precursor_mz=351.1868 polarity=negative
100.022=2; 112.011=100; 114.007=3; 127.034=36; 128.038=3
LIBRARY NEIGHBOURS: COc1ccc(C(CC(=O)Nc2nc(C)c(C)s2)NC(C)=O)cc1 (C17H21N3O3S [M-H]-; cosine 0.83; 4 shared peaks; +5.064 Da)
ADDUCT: [M-H]-
CANDIDATE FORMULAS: C17H28N4O2S (+2.2 ppm), C15H30FN2O4P (+3.8 ppm), C14H26F2N4O4 (+5.3 ppm), C14H30Cl2N6 (+9.0 ppm); 38 CHNOPSFCl formulas within 10 ppm
FORMULA: C17H28N4O2S
FRAGMENTS: 127.034 C5H7N2S-, 112.011 C4H4N2S-
GROUPS: amide; urea; thiazole
SMILES: CCN(CC)C(=O)C1(NC(=O)Nc2nc(C)c(C)s2)CCCCC1
INSTRUMENT: Bruker timsTOF Pro 2
COLLISION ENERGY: 60 eV
CCS: 190.5
